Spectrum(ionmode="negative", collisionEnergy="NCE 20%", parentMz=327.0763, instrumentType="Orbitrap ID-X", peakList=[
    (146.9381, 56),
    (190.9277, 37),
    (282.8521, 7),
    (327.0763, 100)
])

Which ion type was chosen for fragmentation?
[M-H]-
Formulas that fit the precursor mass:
C11H18ClFN2O6 (-0.5 ppm), C12H13F5N2O3 (-3.2 ppm), C20H12N2O3 (-3.7 ppm); 40 CHNOPSFCl formulas within 5 ppm
Formula:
C20H12N2O3
